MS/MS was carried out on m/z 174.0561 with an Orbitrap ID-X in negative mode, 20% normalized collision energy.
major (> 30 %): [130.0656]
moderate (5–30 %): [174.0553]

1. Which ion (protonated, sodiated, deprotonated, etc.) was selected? [M-H]-
2. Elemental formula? C10H9NO2
3. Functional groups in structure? carboxylic acid, benzene ring, indole
4. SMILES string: Cc1[nH]c2ccccc2c1C(=O)O
